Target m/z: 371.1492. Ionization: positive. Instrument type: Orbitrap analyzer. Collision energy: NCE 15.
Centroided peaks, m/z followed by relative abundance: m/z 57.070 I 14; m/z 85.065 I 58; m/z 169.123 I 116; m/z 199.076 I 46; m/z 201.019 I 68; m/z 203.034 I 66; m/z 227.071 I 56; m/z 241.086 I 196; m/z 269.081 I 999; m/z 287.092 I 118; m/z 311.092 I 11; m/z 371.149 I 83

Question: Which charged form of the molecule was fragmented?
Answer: [M+H-H2O]+
Question: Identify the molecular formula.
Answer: C21H24O7
Question: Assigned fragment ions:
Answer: 287.092 C16H15O5+; 269.081 C16H13O4+; 241.086 C15H13O3+; 201.019 C11H5O4+; 169.123 C10H17O2+
Question: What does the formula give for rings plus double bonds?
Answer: 10
Question: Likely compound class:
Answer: Furanocoumarins
Question: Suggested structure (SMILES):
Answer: CC(C)CC(=O)OC(COc1c2occc2cc2ccc(=O)oc12)C(C)(C)O
Question: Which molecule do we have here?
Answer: Heraclenol 2'-O-isovalerate
